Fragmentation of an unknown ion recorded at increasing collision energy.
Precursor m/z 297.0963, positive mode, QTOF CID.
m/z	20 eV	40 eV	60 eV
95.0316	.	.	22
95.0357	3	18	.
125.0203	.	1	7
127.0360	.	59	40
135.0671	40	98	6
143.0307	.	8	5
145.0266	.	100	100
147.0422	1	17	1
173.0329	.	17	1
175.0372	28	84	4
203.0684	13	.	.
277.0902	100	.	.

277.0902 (C13H11F2N4O+) is most intense at low collision energy but is overtaken by 145.0266 (C7H4F3+) at high collision energy.
Precursor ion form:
[M+H]+
For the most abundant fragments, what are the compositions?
277.0902 C13H11F2N4O+, 203.0684 C10H10F3O+, 175.0372 C8H6F3O+, 147.0422 C7H6F3+, 145.0266 C7H4F3+, 127.0360 C7H5F2+, 95.0357 C3H3N4+
Which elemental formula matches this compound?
C13H11F3N4O
What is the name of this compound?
1-{3-[3-(trifluoromethyl)phenoxy]propyl}-1H-1,2,4-triazole-3-carbonitrile
Structural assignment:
N#Cc1ncn(CCCOc2cccc(C(F)(F)F)c2)n1
